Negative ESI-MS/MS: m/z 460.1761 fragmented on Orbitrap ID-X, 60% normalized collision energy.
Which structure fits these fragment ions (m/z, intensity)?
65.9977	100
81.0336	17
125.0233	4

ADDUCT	[M-H]-
NEUTRAL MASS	461.1838
PRECURSOR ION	C27H26NO6-
FORMULA	C27H27NO6
SMILES	CCCCOc1ccccc1C1C(C(=O)OCc2ccccc2)=C(N)Oc2cc(C)oc(=O)c21
